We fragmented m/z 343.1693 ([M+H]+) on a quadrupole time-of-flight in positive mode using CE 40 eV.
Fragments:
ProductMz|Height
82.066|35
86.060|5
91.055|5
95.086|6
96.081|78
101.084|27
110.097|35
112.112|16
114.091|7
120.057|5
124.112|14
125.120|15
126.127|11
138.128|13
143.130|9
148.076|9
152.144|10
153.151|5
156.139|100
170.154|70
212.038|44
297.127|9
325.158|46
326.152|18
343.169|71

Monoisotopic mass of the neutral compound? 342.1613
Parent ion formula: C16H27N2O4S+
What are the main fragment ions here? 170.154 C10H20NO+; 156.139 C9H18NO+; 96.081 C6H10N+
Identify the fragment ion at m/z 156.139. C9H18NO+
Single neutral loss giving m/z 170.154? C6H7NO3S
Provide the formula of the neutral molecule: C16H26N2O4S
Q: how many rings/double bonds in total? 5
Which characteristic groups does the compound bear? alcohol; tertiary amine; sulfonamide; benzene ring; pyrrolidine
What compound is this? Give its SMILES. CCCC1(CO)CCN(CCOc2ccc(S(N)(=O)=O)cc2)C1
